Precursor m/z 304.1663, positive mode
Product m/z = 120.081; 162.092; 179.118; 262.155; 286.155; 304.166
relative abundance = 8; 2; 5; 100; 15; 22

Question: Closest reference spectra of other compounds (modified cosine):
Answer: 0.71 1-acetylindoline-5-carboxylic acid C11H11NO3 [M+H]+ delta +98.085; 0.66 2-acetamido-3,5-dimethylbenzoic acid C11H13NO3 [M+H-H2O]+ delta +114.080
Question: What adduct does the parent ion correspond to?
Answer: [M+H]+
Question: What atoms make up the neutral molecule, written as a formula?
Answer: C16H21N3O3
Question: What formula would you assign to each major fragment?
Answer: 286.155 C16H20N3O2+, 262.155 C14H20N3O2+, 179.118 C10H15N2O+, 120.081 C8H10N+
Question: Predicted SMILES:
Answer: N1C(=O)CCC1CC(=O)NCCc1ccc(NC(C)=O)cc1
Question: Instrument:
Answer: Bruker timsTOF Pro 2
Question: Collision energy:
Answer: 20 eV
Question: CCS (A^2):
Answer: 164.7
